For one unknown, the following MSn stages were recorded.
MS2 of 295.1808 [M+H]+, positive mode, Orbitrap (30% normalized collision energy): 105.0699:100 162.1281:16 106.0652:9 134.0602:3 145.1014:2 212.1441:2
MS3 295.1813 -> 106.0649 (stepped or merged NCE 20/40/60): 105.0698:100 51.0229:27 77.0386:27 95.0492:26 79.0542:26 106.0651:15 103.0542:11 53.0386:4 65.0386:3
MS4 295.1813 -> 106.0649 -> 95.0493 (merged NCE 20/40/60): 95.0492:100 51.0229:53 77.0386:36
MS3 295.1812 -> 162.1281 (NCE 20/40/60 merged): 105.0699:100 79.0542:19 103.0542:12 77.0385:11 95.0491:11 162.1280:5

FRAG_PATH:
C19H23N2O+ -(C12H15NO)-> C7H8N+
C19H23N2O+ -(C8H7NO)-> C11H16N+
1. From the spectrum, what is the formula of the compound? C19H22N2O
2. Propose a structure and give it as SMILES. Cc1ccccc1CN(C(=O)c1[nH]ccc1C1CC1)C1CC1
